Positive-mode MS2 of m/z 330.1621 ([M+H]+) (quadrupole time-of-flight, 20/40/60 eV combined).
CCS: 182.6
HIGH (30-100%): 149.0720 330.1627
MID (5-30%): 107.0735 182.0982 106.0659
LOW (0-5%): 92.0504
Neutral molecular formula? C18H20FN3O2
Can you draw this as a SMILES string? c1(CNC(=O)N2CCOC(c3ccccc3F)C2)ccc(C)nc1
Proposed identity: 2-(2-fluorophenyl)-N-[(6-methylpyridin-3-yl)methyl]morpholine-4-carboxamide
